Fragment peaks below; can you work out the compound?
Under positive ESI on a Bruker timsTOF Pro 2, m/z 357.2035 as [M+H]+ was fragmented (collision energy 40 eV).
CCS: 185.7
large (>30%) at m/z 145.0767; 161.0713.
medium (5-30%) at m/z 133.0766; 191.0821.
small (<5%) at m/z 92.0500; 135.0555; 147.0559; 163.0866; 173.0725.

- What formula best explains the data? C18H24N6O2
- Write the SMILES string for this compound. N1(C(=O)c2cccnc2N2CCOCC2)CCN(c2cc(C)[nH]n2)CC1
